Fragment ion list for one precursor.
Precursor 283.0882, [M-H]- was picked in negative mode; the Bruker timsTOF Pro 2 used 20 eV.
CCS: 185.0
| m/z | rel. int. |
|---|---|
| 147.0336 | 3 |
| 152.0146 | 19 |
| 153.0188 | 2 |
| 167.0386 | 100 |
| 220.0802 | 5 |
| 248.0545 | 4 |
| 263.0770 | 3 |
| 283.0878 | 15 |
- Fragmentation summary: 167.0386 C8H6FNO2-, 147.0336 C8H5NO2-
- What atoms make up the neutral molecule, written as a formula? C16H13FN2O2
- Structural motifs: amide; nitrile; benzene ring; aryl fluoride
- Connectivity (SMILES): C(#N)c1cccc(COc2ccc(NC(C)=O)cc2F)c1
